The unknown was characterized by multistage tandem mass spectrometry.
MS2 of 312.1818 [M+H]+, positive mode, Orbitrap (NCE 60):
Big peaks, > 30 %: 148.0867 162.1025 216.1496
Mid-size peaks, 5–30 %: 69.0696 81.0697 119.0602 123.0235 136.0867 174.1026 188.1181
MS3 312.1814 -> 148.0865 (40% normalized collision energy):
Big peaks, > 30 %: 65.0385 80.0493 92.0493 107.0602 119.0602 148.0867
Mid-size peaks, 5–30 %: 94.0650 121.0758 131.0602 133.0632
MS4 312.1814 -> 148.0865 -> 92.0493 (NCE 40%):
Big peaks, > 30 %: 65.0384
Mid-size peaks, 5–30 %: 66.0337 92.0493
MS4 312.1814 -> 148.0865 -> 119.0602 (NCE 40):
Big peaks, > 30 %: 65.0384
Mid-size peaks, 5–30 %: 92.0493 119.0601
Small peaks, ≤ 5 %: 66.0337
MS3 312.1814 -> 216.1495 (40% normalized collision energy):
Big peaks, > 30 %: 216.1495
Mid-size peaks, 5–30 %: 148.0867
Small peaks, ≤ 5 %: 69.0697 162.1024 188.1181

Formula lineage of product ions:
C17H22N5O+ -(C9H12N2O)-> C8H10N3+ -(C2H4N2)-> C6H6N+
C17H22N5O+ -(C9H12N2O)-> C8H10N3+ -(CH3N)-> C7H7N2+
C17H22N5O+ -(C4H4N2O)-> C13H18N3+
{"formula": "C17H21N5O", "smiles": "O=c1ccncn1CC1CCN(c2ncnc3c2CCC3)CC1"}
